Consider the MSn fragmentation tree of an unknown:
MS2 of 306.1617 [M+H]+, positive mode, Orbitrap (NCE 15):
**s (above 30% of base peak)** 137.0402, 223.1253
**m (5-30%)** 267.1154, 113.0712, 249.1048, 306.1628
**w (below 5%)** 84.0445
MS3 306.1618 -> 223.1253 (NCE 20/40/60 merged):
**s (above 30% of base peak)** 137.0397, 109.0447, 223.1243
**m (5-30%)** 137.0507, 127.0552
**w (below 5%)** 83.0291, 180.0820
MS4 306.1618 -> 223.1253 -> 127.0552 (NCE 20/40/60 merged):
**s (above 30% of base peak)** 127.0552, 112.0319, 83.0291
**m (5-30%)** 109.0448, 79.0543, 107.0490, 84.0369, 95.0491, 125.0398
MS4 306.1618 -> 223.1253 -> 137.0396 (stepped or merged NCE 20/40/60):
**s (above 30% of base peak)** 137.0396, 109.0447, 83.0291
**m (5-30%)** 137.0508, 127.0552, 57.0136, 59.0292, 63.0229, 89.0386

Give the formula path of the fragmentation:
C16H21FN3O2+ -(C4H5NO)-> C12H16FN2O+ -(C4H10N2)-> C8H6FO+
From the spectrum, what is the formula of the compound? C16H20FN3O2. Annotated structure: Cc1ccc(C(=O)N2CCN(C(=O)NC3CC3)CC2)cc1F.
